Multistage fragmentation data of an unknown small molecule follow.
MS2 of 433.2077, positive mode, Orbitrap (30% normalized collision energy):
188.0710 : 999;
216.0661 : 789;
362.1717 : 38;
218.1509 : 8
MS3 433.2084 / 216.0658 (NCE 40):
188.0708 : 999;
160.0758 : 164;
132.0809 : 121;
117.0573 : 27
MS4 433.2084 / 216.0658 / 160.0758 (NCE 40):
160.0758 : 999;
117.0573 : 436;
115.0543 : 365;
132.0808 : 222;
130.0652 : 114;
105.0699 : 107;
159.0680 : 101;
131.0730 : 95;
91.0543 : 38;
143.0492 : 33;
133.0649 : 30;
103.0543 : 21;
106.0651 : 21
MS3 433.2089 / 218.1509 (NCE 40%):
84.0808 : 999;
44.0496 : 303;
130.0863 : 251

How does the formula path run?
C21H29N4O6+, minus C9H19N3O3 gives C12H10NO3+, minus C2O2 gives C10H10NO+
C21H29N4O6+, minus C12H9NO3 gives C9H20N3O3+
Which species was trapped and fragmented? [M+H]+
Q: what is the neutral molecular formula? C21H28N4O6
SMILES: Cc1c(CC(=O)NCCCCC(NC(=O)C(C)N)C(=O)O)c(=O)oc2cc(N)ccc12
Name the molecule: D-Ala-Lys-AMCA
